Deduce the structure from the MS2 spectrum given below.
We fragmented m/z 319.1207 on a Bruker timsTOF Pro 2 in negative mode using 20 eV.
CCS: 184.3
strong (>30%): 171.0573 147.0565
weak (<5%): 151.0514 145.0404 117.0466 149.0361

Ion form [M-H]-; neutral M computed as 319.1207 + 1.0073 = 320.1280.
Formula: C15H17FN4O3, -1.5 ppm, RDBE 9 (one of 50 candidates at 10 ppm).
Reading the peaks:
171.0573 C7H8FN2O2-, loss of C8H8N2O
151.0514 C7H7N2O2-, loss of C8H9FN2O
147.0565 C8H7N2O-, loss of C7H9FN2O2
145.0404 C8H5N2O-, loss of C7H11FN2O2
Give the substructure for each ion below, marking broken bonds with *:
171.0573 *C(=O)CN1CC(F)CC1C(N)=O
151.0514 *C(=O)CN1CC(*)CC1C(N)=O
147.0565 *N1CC(=O)Nc2ccccc21
145.0404 *N1CC(=O)Nc2ccccc21
The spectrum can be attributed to (2S,4R)-4-fluoro-1-[2-oxo-2-(3-oxo-1,2,3,4-tetrahydroquinoxalin-1-yl)ethyl]pyrrolidine-2-carboxamide, C15H17FN4O3, NC(=O)C1CC(F)CN1CC(=O)N1CC(=O)Nc2ccccc21.
